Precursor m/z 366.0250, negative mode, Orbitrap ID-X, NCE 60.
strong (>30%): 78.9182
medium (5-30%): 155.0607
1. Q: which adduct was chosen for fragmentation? [M-H]-
2. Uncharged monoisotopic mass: 367.0320
3. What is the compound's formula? C18H14BrN3O
4. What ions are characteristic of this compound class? 78.9182 = bromide
5. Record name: N-[(2-BROMOPHENYL)METHYL]-[2,3'-BIPYRIDINE]-5-CARBOXAMIDE
6. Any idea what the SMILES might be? O=C(NCc1ccccc1Br)c1ccc(-c2cccnc2)nc1
